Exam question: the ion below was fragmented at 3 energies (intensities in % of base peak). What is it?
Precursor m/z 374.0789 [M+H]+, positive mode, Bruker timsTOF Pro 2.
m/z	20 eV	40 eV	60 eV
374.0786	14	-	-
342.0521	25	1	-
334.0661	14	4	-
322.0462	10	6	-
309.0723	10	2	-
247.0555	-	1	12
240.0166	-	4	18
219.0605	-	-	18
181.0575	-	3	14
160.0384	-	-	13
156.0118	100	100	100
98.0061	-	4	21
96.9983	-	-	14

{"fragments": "342.0521 C14H11F3N3O2S+; 334.0661 C15H13FN3O3S+; 181.0575 C9H7F2N2+; 160.0384 C9H6NO2+; 156.0118 C6H6NO2S+; 98.0061 C4H4NS+; 96.9983 C4H3NS+", "formula": "C15H14F3N3O3S", "smiles": "COCc1nc(C(=O)Nc2ccc(NC(C)=O)cc2C(F)(F)F)cs1"}
